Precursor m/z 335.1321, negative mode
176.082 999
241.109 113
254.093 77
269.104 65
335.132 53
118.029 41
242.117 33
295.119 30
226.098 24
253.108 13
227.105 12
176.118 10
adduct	[M-H]-
neutral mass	336.1398
formula	C16H18F2N4O2
rdbe	9
smiles	O=C(Nc1cc(C2CCCC2)[nH]n1)c1ccc(OCC(F)F)nc1
instrument	Orbitrap ID-X
collision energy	NCE 45%
